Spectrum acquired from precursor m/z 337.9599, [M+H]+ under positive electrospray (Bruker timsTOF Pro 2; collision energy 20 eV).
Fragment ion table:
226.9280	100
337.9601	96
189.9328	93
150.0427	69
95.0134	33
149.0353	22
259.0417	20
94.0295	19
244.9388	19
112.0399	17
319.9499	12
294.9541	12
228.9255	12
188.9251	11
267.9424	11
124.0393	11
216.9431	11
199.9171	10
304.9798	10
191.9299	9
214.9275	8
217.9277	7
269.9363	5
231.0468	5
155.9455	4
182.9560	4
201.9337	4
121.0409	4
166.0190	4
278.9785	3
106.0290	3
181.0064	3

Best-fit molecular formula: C12H8BrN3O2S. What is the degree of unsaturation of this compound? 10. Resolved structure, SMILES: Brc1cccnc1SCc1noc(-c2ccco2)n1.
